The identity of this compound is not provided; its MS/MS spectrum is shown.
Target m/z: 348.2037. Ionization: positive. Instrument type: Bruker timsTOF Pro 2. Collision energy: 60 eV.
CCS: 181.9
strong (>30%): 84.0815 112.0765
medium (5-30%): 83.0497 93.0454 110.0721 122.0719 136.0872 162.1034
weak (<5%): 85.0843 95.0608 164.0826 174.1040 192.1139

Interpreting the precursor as [M+H]+ gives M = 348.2037 - 1.0073, i.e. 347.1964 Da.
Entry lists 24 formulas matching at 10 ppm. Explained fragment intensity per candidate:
C14H26FN5O4 -1.3 ppm, 98%
C17H25N5O3 +2.0 ppm, 98%
C11H26N9O2P +4.9 ppm, 98%
C22H25N3O -9.6 ppm, 98%
Explained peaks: C17H25N5O3 ties C22H25N3O. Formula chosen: C17H25N5O3 (+2.0 ppm, RDBE 8).
Reading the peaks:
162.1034 C9H12N3+, loss of C8H14N2O3
122.0719 C6H8N3+, loss of C11H18N2O3
112.0765 C6H10NO+, loss of C11H16N4O2
110.0721 C5H8N3+, loss of C12H18N2O3
84.0815 C5H10N+, loss of C12H16N4O3; tetrahydropyridinium (piperidine type)
What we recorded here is N-[(3S,4S)-3-[(2-methylpyrimidin-4-yl)amino]oxan-4-yl]-2-(2-oxopiperidin-1-yl)acetamide, with formula C17H25N5O3 and SMILES Cc1nccc(NC2COCCC2NC(=O)CN2CCCCC2=O)n1.
